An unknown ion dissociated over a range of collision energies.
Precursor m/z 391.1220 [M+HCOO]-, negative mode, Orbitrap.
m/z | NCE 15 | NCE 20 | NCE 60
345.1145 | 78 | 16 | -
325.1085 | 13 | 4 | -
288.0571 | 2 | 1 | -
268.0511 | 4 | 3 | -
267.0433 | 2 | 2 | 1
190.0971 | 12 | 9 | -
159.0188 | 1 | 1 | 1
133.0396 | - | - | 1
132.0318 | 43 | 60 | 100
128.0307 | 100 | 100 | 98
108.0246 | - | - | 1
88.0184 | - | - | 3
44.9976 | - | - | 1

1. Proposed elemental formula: C17H16F2N4O2
2. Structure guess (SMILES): CN(C)Cc1noc2ccc(NC(=O)Nc3c(F)cccc3F)cc12
